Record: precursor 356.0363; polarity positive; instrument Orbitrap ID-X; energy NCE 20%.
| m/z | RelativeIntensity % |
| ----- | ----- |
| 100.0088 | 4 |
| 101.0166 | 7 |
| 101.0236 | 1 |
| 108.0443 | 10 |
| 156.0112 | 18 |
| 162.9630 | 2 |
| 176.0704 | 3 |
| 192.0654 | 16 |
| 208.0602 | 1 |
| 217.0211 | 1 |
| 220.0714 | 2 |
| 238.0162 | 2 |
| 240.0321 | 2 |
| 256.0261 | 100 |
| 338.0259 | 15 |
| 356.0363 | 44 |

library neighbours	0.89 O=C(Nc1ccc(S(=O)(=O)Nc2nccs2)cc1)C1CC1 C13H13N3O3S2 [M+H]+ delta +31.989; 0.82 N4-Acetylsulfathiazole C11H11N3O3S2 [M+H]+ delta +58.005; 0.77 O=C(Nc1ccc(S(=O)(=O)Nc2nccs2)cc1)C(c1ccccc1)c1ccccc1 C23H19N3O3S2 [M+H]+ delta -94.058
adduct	[M+H]+
formula	C13H13N3O5S2
fragments	338.0259 C13H12N3O4S2+, 256.0261 C10H10NO5S+, 192.0654 C10H10NO3+, 156.0112 C6H6NO2S+, 101.0166 C3H5N2S+
neutral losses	H2O (water) to 338.0259
name	succinylsulfathiazole
smiles	O=C(O)CCC(=O)Nc1ccc(S(=O)(=O)Nc2nccs2)cc1
